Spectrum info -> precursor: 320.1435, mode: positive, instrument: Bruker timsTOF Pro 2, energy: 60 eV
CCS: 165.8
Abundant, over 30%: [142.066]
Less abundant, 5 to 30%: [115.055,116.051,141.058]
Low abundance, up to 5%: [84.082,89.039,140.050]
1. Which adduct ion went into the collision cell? [M+H]+
2. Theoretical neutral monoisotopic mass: 319.1354
3. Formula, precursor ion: C16H22N3O2S+
4. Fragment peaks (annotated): 142.066 C10H8N+, 141.058 C10H7N+, 116.051 C5H10NS+
5. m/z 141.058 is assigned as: C10H7N+
6. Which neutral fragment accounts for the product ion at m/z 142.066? C6H14N2O2S
7. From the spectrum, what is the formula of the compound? C16H21N3O2S
8. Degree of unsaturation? 8
9. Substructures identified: secondary amine, sulfonamide, benzene ring, pyridine, pyrrolidine
10. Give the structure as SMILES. CNCC1CCCN1S(=O)(=O)Cc1cccc2cccnc12
